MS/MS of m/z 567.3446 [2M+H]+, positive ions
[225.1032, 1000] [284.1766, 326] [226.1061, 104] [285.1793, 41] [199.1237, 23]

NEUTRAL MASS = 283.1685
FORMULA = C17H21N3O
FRAGMENTS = 284.1766 C17H22N3O+; 225.1032 C14H13N2O+
RDBE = 9
GROUPS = amide; aniline nitrogen; benzene ring; pyridine
SMILES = Cc1cc(NCc2cccnc2)ccc1C(=O)NC(C)C
INSTRUMENT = Bruker timsTOF Pro 2
COLLISION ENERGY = stepped 20/40/60 eV
CCS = 236.4
